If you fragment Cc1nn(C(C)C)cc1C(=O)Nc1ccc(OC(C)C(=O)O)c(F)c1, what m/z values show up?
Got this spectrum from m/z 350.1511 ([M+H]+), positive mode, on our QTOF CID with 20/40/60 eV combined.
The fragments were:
109.0402 <100>;
127.0434 <8> = C6H6FNO+;
151.0869 <20> = C8H11N2O+;
154.0668 <9> = C8H9FNO+;
262.0993 <15> = C13H13FN3O2+;
308.1048 <23> = C14H15FN3O4+;
350.1519 <74> = C17H21FN3O4+
